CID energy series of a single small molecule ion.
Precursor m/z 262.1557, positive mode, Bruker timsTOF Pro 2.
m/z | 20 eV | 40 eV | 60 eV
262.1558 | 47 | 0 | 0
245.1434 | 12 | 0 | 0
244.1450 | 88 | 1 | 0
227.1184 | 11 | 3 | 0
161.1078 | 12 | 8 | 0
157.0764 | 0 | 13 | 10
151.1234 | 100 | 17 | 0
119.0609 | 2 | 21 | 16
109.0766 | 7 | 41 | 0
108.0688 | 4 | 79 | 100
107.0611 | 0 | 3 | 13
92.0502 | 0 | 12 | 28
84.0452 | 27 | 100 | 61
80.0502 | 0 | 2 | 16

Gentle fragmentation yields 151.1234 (C9H15N2+) as the main ion, while stronger fragmentation makes 108.0688 (C6H8N2+) the main ion.
Question: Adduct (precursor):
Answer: [M+H]+
Question: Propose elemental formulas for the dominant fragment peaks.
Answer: 244.1450 C14H18N3O+, 227.1184 C14H15N2O+, 161.1078 C10H13N2+, 157.0764 C10H9N2+, 151.1234 C9H15N2+, 119.0609 C7H7N2+, 109.0766 C6H9N2+, 108.0688 C6H8N2+
Question: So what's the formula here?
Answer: C14H19N3O2
Question: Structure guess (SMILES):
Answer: CCCNc1ccccc1NC(=O)C1CCC(=O)N1
